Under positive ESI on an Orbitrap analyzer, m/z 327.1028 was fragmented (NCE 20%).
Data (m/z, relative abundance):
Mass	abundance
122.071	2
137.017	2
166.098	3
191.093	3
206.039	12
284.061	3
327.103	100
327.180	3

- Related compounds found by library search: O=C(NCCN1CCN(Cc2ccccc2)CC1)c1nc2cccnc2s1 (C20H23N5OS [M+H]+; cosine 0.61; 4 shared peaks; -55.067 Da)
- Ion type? [M+H]+
- Formula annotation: C15H14N6OS
- Anyone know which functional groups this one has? amide, pyridine, piperazine, thiazole
- Compound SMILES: c1cnc(N2CCN(C(=O)c3nc4cnccc4s3)CC2)cn1
